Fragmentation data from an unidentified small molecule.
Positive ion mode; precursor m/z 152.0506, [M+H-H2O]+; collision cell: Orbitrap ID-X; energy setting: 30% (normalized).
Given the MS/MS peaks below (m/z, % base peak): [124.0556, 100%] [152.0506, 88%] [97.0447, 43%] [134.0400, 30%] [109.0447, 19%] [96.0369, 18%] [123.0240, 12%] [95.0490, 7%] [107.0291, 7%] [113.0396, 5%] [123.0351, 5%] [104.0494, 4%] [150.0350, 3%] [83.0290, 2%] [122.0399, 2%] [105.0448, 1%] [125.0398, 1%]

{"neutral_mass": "169.0539", "precursor_ion": "C8H7FNO+", "fragments": "134.0400 C8H5FN+; 124.0556 C7H7FN+; 109.0447 C7H6F+; 97.0447 C6H6F+; 96.0369 C6H5F+", "neutral_losses": "H2O (water) to 134.0400; CO (carbon monoxide) to 124.0556", "diagnostic_ions": "109.0447 = fluorobenzyl", "formula": "C8H8FNO2", "rdbe": "5", "groups": "carboxylic acid, aniline nitrogen, benzene ring, aryl fluoride", "smiles": "CNc1ccc(F)cc1C(=O)O"}
